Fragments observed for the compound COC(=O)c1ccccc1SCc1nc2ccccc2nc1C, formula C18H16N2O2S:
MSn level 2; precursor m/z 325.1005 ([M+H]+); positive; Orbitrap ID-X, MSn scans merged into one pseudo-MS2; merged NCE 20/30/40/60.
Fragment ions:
ms2 = [(63.0228,0.037),(65.0385,0.080),(77.0385,0.054),(89.0385,0.142),(92.0494,0.041),(117.0572,0.039),(118.0525,0.039),(130.0651,0.072),(142.0525,0.056),(155.0603,0.039),(156.0681,0.223),(157.0759,0.881),(158.0838,0.294),(175.0866,0.368),(232.0996,0.040),(275.0640,0.032),(292.0666,0.033),(293.0745,1.000),(307.0901,0.042),(325.1002,0.270)]
